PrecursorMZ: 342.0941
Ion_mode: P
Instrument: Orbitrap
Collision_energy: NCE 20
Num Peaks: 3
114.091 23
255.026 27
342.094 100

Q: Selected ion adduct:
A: [M+H]+
Q: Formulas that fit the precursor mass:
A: C14H19N3O3S2 (+0.1 ppm), C11H15ClF3N5O2 (+0.5 ppm), C11H20FN3O4S2 (-3.2 ppm); 42 CHNOPSFCl formulas within 5 ppm
Q: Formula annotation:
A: C14H19N3O3S2
Q: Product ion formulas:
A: 255.026 C10H11N2O2S2+, 114.091 C6H12NO+
Q: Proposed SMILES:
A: CS(=O)(=O)c1cccc2sc(NCCN3CCOCC3)nc12
